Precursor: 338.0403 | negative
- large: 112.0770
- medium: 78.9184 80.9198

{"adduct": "[M-H]-", "formula": "C15H18BrNO3", "smiles": "CC1CC(C(=O)NC(CC(=O)O)c2ccc(Br)cc2)C1", "instrument": "Bruker timsTOF Pro 2", "collision_energy": "60 eV", "ccs": "177.8"}
